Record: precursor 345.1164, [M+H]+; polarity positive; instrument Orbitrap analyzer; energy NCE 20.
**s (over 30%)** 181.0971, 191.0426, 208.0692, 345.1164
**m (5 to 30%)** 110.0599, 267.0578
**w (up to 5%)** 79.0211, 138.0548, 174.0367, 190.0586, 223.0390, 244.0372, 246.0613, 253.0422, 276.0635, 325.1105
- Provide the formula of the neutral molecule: C14H15F3N4O3
- Assigned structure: O=C(Cc1c(C)noc1C)NCCn1nc(C(F)(F)F)ccc1=O
